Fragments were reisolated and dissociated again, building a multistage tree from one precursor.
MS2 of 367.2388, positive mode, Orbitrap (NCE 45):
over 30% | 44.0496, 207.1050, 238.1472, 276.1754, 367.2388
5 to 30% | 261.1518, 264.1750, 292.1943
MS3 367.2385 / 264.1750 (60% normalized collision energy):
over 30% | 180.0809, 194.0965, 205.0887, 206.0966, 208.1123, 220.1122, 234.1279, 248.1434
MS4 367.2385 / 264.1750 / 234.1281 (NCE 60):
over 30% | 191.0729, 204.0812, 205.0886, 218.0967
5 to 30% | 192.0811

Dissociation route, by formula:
C23H31N2O2+, minus C4H9NO2 gives C19H22N+, minus C2H6 gives C17H16N+
Ion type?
[M+H]+
Molecular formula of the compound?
C23H30N2O2
How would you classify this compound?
Alkaloids and derivatives > Ergoline and derivatives > Clavines and derivatives
Structure, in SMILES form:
C=CC(C)(C)c1[nH]c2cccc3c2c1CC1C3C(OC(C)=O)C(C)CN1C
Compound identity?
Fumigaclavine C
Reported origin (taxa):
Aspergillus fumigatus, Aspergillus sydowii
